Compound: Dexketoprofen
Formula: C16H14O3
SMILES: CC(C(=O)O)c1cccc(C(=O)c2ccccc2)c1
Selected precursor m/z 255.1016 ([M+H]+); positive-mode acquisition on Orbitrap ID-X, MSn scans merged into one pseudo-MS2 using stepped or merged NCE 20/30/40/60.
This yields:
picco 105.033: 100, picco 51.023: 84, picco 209.096: 75, picco 77.038: 64, picco 95.049: 64, picco 194.073: 50, picco 165.070: 46, picco 177.055: 24, picco 103.054: 17, picco 131.049: 10, picco 255.102: 10, picco 164.062: 6, picco 166.078: 6, picco 53.039: 4, picco 121.065: 4, picco 193.065: 3, picco 115.054: 3, picco 91.054: 3, picco 139.054: 2, picco 50.015: 2
